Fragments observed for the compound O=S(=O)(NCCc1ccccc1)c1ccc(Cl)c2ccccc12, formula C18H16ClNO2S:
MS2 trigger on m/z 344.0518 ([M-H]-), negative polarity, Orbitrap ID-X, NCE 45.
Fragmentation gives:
over 30%:
91.055 [C7H7-], 224.978 [C10H6ClO2S-]
5 to 30%:
63.962 [O2S-], 64.970 [HO2S-], 118.066 [C8H8N-], 161.016 [C10H6Cl-], 176.027, 239.989 [C10H7ClNO2S-], 344.051 [C18H15ClNO2S-]
up to 5%:
136.020, 177.011
